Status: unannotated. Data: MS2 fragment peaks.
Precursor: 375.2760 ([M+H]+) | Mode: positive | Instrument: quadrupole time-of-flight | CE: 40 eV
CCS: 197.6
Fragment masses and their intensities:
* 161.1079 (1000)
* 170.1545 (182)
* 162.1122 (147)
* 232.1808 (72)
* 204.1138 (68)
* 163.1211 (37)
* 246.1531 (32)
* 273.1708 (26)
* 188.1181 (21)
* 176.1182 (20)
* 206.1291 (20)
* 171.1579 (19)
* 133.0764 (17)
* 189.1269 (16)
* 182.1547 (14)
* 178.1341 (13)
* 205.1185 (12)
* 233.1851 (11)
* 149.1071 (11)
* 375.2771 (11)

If [M+H]+ is correct, the neutral compound is 375.2760 - 1.0073 = 374.2687 Da.
The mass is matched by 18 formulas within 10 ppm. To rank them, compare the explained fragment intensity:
C21H34N4O2 +1.5 ppm, 96%
C17H30N10 +8.6 ppm, 88%
C18H35FN4O3 -1.6 ppm, 82%
C14H31FN10O +5.6 ppm, 74%
C26H34N2 -9.3 ppm, 61%
C21H34N4O2 is favoured by the fragmentation data (+1.5 ppm; RDBE 7).
Main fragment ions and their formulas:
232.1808 C14H22N3+, loss of C7H13NO2
204.1138 C11H14N3O+, loss of C10H21NO
170.1545 C10H20NO+, loss of C11H15N3O
163.1211 C10H15N2+, loss of C11H20N2O2
161.1079 C10H13N2+, loss of C11H22N2O2
Solution: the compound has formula C21H34N4O2 and SMILES CC1CN(C(C(=O)NCc2ccc(N3CCCC3)nc2)C(C)C)CC(C)O1.
